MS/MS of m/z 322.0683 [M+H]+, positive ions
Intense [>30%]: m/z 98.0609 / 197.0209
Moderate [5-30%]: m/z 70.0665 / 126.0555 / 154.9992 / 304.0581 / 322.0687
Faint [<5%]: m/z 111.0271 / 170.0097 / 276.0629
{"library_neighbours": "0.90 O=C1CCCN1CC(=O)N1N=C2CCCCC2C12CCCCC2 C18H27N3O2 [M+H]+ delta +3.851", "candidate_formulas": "C14H15N3O2S2 (+1.4 ppm), C9H16ClF3N3O2P (-3.3 ppm), C9H7F4N7O2 (+4.0 ppm), C13H11N3O7 (+4.1 ppm), C10H15N3O7S (-6.4 ppm); 74 CHNOPSFCl formulas within 10 ppm", "formula": "C14H15N3O2S2", "diagnostic_ions": "70.0665 = pyrrolinium (proline/pyrrolidine immonium)", "groups": "amide, lactam, thiophene, thiazole", "smiles": "s1c(C)ccc1-c1csc(NC(=O)CN2CCCC2=O)n1", "name": "N-[4-(5-methylthiophen-2-yl)-1,3-thiazol-2-yl]-2-(2-oxopyrrolidin-1-yl)acetamide", "instrument": "Bruker timsTOF Pro 2", "collision_energy": "20/40/60 eV combined", "ccs": "174.1"}
